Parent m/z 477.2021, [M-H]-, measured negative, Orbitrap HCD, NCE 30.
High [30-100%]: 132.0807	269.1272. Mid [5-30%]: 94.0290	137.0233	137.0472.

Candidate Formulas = C29H35O2PS (-0.3 ppm), C23H34F3O5P (-0.5 ppm), C27H30N2O6 (-2.1 ppm), C33H28F2O (-3.0 ppm); 121 CHNOPSFCl formulas within 5 ppm
Formula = C27H30N2O6
Groups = amide, methoxy, aniline nitrogen, benzene ring
Smiles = COc1ccc(CCNC(=O)COc2coc(CN3c4ccccc4CC3C)cc2=O)cc1OC
